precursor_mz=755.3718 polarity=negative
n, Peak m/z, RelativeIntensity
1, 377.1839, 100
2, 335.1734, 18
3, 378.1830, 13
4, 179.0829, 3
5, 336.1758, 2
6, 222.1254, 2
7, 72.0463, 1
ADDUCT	[2M-H]-
NEUTRAL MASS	378.1903
FORMULA	C18H26N4O5
GROUPS	carboxylic acid, amide, morpholine, pyrazole
SMILES	CC(=O)N(CC(=O)O)CC1CN(C(=O)c2ccnn2C2CCCC2)CCO1
INSTRUMENT	Bruker timsTOF Pro 2
COLLISION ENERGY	20/40/60 eV combined
CCS	266.3
